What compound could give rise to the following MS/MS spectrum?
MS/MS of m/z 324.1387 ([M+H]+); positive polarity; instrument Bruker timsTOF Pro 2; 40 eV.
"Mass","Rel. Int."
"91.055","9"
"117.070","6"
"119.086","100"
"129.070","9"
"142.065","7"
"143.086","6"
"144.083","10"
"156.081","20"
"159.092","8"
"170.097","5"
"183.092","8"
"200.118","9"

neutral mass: 323.1304
precursor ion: C15H22N3O3S+
fragments: 119.086 C9H11+, 117.070 C9H9+, 91.055 C7H7+
diagnostic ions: 91.055 = benzyl/tropylium
formula: C15H21N3O3S
rdbe: 7
groups: alcohol; benzene ring
smiles: CCCn1c(CO)nnc1S(=O)(=O)Cc1c(C)cccc1C
